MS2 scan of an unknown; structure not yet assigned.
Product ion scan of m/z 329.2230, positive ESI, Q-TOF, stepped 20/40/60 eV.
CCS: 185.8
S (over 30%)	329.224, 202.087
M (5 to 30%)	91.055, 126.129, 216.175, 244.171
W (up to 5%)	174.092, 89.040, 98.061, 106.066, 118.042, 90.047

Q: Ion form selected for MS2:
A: [M+H]+
Q: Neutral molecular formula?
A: C20H28N2O2
Q: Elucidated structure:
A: C1CCC(=O)N1Cc1ccc(C(=O)N2CC(CC)CCC2C)cc1
Q: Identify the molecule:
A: 1-({4-[(2R,5S)-5-ethyl-2-methylpiperidine-1-carbonyl]phenyl}methyl)pyrrolidin-2-one
